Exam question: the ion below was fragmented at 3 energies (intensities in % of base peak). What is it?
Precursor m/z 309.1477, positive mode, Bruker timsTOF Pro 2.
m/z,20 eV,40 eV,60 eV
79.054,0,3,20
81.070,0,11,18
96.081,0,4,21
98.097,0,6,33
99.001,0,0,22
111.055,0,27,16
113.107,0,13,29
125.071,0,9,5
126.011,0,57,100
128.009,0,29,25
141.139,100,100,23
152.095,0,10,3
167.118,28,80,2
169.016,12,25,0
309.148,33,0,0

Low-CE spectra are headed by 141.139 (C8H17N2+); high-CE spectra are headed by 126.011 (C6H5ClN+).
1. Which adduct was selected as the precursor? [M+H]+
2. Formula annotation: C15H21ClN4O
3. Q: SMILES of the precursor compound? CN1C2CCC1CN(C(=O)NCc1ccc(Cl)cn1)CC2
4. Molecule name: N-[(5-chloropyridin-2-yl)methyl]-9-methyl-3,9-diazabicyclo[4.2.1]nonane-3-carboxamide
